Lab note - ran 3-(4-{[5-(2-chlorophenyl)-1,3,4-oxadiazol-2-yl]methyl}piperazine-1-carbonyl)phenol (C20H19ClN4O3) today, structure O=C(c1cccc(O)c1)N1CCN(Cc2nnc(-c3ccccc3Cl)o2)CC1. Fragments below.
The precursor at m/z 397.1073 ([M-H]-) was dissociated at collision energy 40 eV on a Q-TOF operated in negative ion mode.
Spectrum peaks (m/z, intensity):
- INTENSE [> 30 %]: 162.056 [C9H8NO2-]; 217.099 [C12H13N2O2-]; 242.095
- MODERATE [5–30 %]: 160.041 [C9H6NO2-]; 175.064; 179.002 [C8H4ClN2O-]; 242.090; 243.103
CCS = 191.7
